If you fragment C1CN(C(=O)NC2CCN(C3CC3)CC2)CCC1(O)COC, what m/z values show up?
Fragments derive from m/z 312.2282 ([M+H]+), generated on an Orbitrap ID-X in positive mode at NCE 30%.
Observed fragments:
mz 96.0805 intens 13
mz 124.1119 intens 8
mz 128.1068 intens 7
mz 146.1175 intens 27
mz 151.0613 intens 3
mz 167.1179 intens 100
mz 173.0709 intens 4
mz 202.0976 intens 4
mz 312.2293 intens 5
